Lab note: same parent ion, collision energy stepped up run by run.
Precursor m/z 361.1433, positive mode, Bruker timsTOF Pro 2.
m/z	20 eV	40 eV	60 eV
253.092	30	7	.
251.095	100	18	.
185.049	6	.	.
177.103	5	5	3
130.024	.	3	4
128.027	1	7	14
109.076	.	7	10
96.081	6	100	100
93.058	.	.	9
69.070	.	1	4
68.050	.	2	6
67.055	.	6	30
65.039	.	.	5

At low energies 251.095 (C13H16ClN2O+) dominates the spectrum; 96.081 (C6H10N+) does so at high energies.
- Give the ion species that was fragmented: [M+H]+
- Proposed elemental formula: C18H21ClN4O2
- Putative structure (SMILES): O=C(CNC1(c2noc(C3CC3)n2)CCCC1)Nc1ccc(Cl)cc1
